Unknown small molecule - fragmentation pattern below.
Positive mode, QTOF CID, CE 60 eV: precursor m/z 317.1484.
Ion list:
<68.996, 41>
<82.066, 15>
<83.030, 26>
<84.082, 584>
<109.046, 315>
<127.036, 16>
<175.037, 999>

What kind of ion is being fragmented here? [M+H]+. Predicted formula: C15H19F3N2O2. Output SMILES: CNC1CCCN(C(=O)Cc2ccc(OC(F)(F)F)cc2)C1.
